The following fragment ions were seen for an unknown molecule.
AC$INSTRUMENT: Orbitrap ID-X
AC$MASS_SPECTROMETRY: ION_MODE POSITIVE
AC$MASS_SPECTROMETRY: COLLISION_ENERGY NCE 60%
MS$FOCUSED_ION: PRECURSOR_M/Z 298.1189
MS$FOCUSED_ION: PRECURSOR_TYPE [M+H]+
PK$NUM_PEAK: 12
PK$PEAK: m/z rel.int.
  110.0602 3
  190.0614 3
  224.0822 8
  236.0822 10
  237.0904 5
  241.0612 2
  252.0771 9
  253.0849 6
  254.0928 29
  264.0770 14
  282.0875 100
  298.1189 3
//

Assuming [M+H]+, what neutral mass results? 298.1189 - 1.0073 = 297.1116 Da.
Neutral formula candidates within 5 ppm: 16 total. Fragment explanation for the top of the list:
C8H17ClFN7O2 0.0 ppm, 93%
C16H15N3O3 +0.9 ppm, 93%
C8H16F5N3O3 +1.5 ppm, 88%
C8H19N5O5S +3.1 ppm, 90%
Equal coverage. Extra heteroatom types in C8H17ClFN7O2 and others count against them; C16H15N3O3 stands (+0.9 ppm, RDBE 11).
Breaking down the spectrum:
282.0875 C15H12N3O3+, loss of CH4
264.0770 C15H10N3O2+, loss of CH6O
254.0928 C14H12N3O2+, loss of C2H4O
252.0771 C14H10N3O2+, loss of C2H6O
236.0822 C14H10N3O+, loss of C2H6O2
Here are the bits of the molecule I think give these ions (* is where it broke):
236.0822 *c1cc2ncnc(Nc3cccc(O)c3)c2cc1*
Final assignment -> whi-p180, C16H15N3O3, COc1cc2ncnc(Nc3cccc(O)c3)c2cc1OC
